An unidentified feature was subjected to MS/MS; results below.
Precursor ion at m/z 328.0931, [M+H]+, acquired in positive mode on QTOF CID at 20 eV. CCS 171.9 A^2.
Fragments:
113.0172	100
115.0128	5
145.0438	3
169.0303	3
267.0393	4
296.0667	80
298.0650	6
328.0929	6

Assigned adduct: [M+H]+. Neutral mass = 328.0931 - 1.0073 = 327.0858 Da.
For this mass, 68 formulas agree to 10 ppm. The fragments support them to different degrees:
C14H15F2N3O2S +1.6 ppm, 97%
C11H16F3N3O3S -1.9 ppm, 97%
C10H22N3O3PS2 +5.5 ppm, 97%
No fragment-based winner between C14H15F2N3O2S and C11H16F3N3O3S; C14H15F2N3O2S is assigned (+1.6 ppm, RDBE 8).
Identify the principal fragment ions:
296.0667 C13H12F2N3OS+, loss of methanol (CH4O)
267.0393 C12H9F2N2OS+, loss of C2H7NO
113.0172 C4H5N2S+, loss of C10H11F2NO2
Product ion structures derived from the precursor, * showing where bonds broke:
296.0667 *Cc1csc(NC(=O)NCCc2cc(F)ccc2F)n1
113.0172 *Cc1csc(N*)n1
Identified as 1-[2-(2,5-difluorophenyl)ethyl]-3-[4-(methoxymethyl)-1,3-thiazol-2-yl]urea (C14H15F2N3O2S); SMILES: COCc1csc(NC(=O)NCCc2cc(F)ccc2F)n1
